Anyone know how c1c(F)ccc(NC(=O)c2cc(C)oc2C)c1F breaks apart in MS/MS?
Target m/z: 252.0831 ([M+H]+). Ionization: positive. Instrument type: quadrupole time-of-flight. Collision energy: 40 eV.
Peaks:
dominant (30-100%): 123.0443	128.0308 | intermediate (5-30%): 81.0336	97.0652	101.0200 | minor (0-5%): 79.0541	95.0497
Ion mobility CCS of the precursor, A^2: 152.3
